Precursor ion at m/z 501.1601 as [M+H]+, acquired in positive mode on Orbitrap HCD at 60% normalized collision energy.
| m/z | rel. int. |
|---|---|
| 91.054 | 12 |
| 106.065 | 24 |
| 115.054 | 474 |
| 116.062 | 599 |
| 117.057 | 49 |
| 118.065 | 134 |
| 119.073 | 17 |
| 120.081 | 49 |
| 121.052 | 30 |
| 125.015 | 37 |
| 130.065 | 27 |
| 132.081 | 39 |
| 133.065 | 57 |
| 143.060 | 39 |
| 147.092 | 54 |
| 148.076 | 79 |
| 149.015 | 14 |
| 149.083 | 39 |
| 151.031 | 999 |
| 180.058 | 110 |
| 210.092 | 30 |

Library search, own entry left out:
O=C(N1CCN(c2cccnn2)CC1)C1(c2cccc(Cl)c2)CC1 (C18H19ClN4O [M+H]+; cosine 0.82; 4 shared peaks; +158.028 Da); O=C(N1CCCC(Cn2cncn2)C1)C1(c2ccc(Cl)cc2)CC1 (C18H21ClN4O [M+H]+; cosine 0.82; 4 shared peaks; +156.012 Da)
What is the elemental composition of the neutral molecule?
C26H29ClN2O4S
So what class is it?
Sulfanilides
Structure, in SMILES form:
c1cccc(N(CCO)S(=O)(=O)c2ccc(OC)cc2)c1CN(C)CC=Cc1ccc(Cl)cc1
Name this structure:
kn-93
